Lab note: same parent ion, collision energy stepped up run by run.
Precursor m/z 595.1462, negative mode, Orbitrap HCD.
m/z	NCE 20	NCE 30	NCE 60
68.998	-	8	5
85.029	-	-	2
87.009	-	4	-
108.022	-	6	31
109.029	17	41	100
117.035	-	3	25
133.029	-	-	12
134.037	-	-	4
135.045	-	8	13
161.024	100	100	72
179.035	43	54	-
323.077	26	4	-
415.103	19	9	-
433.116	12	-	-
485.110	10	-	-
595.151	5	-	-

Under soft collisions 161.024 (C9H5O3-) leads; under hard collisions 109.029 (C6H5O2-) leads.
ADDUCT	[M-H]-
FRAGMENTS	485.110 C24H21O11-, 433.116 C21H21O10-, 415.103 C21H19O9-, 323.077 C15H15O8-, 179.035 C9H7O4-, 161.024 C9H5O3-, 135.045 C8H7O2-, 133.029 C8H5O2-
FORMULA	C30H28O13
CLASS	Lipids and lipid-like molecules > Saccharolipids
SMILES	O=C1C=CC(O)(C=CC(=O)OCC2OC(Oc3ccc(O)cc3)C(O)C(OC(=O)C=CC3(O)C=CC(=O)C=C3)C2O)C=C1
